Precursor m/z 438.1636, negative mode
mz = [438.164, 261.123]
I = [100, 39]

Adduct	[M-H]-
Candidate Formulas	C17H31FN3O5PS (+0.6 ppm), C17H33Cl2F2NO5 (+1.1 ppm), C21H24F3N3O4 (-2.3 ppm), C12H26F4N7O4P (-2.6 ppm); 92 CHNOPSFCl formulas within 5 ppm
Formula	C21H24F3N3O4
Smiles	COc1cn(CC(=O)Nc2ccc(OC(F)(F)F)cc2)c(CN2CCCCC2)cc1=O
Instrument	Orbitrap ID-X
Collision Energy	NCE 20
